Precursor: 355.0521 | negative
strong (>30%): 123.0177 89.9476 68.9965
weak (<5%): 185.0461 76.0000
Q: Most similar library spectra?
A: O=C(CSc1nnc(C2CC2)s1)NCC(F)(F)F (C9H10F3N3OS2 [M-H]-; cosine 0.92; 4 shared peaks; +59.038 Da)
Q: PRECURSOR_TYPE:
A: [M-H]-
Q: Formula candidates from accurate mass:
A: C11H15F3N4O2S2 (+1.5 ppm), C16H13ClN6S (-4.8 ppm), C10H9FN8O6 (-9.9 ppm); 144 CHNOPSFCl formulas within 10 ppm
Q: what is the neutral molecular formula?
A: C11H15F3N4O2S2
Q: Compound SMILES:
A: CC(Sc1nnc(N2CCOCC2)s1)C(=O)NCC(F)(F)F
Q: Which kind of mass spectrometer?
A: Bruker timsTOF Pro 2
Q: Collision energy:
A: 60 eV
Q: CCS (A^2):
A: 177.5
